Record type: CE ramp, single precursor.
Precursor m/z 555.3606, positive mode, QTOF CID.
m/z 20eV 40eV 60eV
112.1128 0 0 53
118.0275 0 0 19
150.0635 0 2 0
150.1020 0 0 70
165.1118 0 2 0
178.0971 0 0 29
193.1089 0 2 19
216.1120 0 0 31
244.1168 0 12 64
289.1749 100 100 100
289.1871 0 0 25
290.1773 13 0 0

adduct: [2M+Na]+
formula: C12H22N6O
smiles: CN(C)C(CNC(=O)c1cn(CCN)nn1)C1CC1
